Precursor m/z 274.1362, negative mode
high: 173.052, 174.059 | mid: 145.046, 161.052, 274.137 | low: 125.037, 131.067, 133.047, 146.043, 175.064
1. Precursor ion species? [M-H]-
2. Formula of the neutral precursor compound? C15H18FN3O
3. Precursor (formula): C15H17FN3O-
4. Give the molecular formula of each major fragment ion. 174.059 C10H7FN2-, 173.052 C10H6FN2-, 161.052 C9H6FN2-
5. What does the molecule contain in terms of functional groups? secondary amine, benzene ring, pyrazole, aryl fluoride
6. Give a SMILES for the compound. Fc1ccc(-c2n[nH]cc2CNC2CCCOC2)cc1
7. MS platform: Bruker timsTOF Pro 2
8. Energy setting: 40 eV
9. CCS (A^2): 167.2
